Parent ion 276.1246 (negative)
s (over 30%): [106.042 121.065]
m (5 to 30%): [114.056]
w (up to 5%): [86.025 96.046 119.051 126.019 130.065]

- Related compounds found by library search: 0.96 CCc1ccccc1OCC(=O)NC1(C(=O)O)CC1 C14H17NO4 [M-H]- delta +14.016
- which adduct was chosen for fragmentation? [M-H]-
- What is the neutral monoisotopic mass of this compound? 277.1314
- Formula: C15H19NO4
- Note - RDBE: 7
- In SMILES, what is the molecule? CCc1ccccc1OCC(=O)NC1(C(=O)O)CCC1
- Which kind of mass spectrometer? Bruker timsTOF Pro 2
- CE: 60 eV
- Collision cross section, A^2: 170.3
